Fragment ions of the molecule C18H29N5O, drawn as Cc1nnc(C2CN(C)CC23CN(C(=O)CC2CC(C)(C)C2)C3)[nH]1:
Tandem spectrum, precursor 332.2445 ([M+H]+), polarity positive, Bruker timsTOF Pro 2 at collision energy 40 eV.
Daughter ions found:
84.0562 = 0.16, 108.0812 = 0.27, 134.0717 = 0.16, 136.0873 = 0.31, 148.0873 = 1.00, 163.0980 = 0.22, 165.1137 = 0.47, 177.1137 = 0.27, 179.1295 = 0.63, 191.1295 = 0.34, 208.1560 = 0.30, 332.2452 = 0.32
CCS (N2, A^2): 196.2
